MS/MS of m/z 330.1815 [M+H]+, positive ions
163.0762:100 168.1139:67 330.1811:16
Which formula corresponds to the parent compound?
C18H23N3O3
Substructure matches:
amide, phenol, benzene ring, piperidine
Write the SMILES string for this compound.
Cc1noc(C2CCN(C(=O)c3ccc(C(C)C)cc3O)CC2)n1
Compound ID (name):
2-[4-(3-methyl-1,2,4-oxadiazol-5-yl)piperidine-1-carbonyl]-5-(propan-2-yl)phenol
MS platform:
Bruker timsTOF Pro 2
Collision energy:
20 eV
CCS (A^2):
186.2
